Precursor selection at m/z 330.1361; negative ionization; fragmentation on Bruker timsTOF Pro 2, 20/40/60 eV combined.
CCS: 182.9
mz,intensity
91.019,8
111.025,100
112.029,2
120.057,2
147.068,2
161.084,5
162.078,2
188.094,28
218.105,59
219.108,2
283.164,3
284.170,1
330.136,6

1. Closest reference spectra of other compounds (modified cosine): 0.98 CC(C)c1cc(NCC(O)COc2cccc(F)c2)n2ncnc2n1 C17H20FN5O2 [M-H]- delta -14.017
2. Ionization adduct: [M-H]-
3. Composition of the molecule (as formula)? C16H18FN5O2
4. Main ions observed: 218.105 C10H12N5O-, 188.094 C9H10N5-, 111.025 C6H4FO-, 91.019 C6H3O-
5. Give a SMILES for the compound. C(O)(CNc1cc(CC)nc2ncnn12)COc1cccc(F)c1
